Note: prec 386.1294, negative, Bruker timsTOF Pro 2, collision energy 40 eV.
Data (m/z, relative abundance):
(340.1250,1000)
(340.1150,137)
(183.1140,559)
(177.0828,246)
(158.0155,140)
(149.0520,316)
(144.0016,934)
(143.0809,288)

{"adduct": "[M+HCOO]-", "formula": "C16H21ClFN3O2", "fragments": "340.1250 C16H20ClFN3O2-, 183.1140 C9H15N2O2-, 177.0828 C10H10FN2-, 149.0520 C8H6FN2-, 144.0016 C6H4ClFN-, 143.0809 C6H11N2O2-", "smiles": "C1CC(NC(=O)NC2CCOCC2)CN1c1ccc(F)c(Cl)c1", "name": "3-[1-(3-chloro-4-fluorophenyl)pyrrolidin-3-yl]-1-(oxan-4-yl)urea"}
